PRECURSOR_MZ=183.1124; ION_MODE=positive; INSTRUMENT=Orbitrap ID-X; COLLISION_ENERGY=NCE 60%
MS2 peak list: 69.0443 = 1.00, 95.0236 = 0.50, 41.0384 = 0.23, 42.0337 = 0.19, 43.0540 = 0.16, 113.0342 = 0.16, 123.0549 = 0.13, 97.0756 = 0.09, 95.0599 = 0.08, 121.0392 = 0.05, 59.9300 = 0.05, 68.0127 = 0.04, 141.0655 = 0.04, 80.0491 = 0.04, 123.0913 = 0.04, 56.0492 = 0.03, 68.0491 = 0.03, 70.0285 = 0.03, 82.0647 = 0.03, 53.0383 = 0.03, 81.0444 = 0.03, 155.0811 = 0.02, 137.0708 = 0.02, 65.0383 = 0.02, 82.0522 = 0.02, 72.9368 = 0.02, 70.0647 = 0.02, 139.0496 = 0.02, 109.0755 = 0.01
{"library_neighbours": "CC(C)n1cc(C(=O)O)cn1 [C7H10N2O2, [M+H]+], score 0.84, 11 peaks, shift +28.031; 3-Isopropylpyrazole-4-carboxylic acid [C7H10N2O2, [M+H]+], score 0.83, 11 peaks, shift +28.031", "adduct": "[M+H]+", "candidate_formulas": "C9H14N2O2 (-2.2 ppm), C4H15ClN6 (+2.5 ppm)", "formula": "C9H14N2O2", "precursor_ion": "C9H15N2O2+", "rdbe": "4", "smiles": "CCn1cc(C(=O)O)c(C(C)C)n1"}
